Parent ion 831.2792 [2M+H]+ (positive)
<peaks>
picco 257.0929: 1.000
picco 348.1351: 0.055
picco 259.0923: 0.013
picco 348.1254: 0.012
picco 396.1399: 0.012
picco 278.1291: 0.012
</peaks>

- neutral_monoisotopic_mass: 415.1344
- Which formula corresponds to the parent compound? C21H19F2N3O4
- Present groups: amide; benzene ring
- Can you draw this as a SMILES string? Cc1noc(C)c1CC(=O)Nc1cccc(C(=O)Nc2cccc(OC(F)F)c2)c1
- Instrument: Bruker timsTOF Pro 2
- Which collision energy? 60 eV
- Collision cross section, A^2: 279.1
